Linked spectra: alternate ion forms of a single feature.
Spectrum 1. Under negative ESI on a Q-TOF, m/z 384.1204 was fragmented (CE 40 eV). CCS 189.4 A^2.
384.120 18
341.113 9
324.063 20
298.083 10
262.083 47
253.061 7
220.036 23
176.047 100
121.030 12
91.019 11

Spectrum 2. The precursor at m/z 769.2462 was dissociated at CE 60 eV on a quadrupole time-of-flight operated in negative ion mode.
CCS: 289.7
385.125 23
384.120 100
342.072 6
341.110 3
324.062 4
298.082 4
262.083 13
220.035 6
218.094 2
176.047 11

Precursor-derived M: 385.1277 from 384.1204 as [M-H]-; 385.1267 from 769.2462 as [2M-H]-.
Q: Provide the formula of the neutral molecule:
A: C19H19N3O6
Q: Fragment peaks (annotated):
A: from the [M-H]- precursor, 324.063 C16H10N3O5-, 262.083 C12H12N3O4-, 220.036 C9H6N3O4-, 176.047 C8H6N3O2-, 121.030 C7H5O2-
Q: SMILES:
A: CC1=C(C(=O)OC(C)C)C(c2ccc3c(c2)OCO3)c2c([nH]c(=O)[nH]c2=O)N1
Q: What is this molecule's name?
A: propan-2-yl 5-(1,3-dioxaindan-5-yl)-7-methyl-2,4-dioxo-1H,2H,3H,4H,5H,8H-pyrido[2,3-d]pyrimidine-6-carboxylate
